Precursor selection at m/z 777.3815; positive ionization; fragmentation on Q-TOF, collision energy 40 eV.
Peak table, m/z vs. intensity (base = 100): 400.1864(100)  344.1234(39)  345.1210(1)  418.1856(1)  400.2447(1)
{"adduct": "[2M+Na]+", "neutral_mass": "377.1964", "formula": "C20H23N7O", "fragments": "400.1864 C20H23N7NaO+, 344.1234 C16H15N7NaO+", "groups": "benzene ring; pyrazole; pyrimidine", "name": "5-[(1-tert-butyl-1H-1,2,4-triazol-5-yl)methyl]-1-(3,5-dimethylphenyl)-1H,4H,5H-pyrazolo[3,4-d]pyrimidin-4-one", "smiles": "c12cnn(-c3cc(C)cc(C)c3)c1ncn(Cc1ncnn1C(C)(C)C)c2=O"}
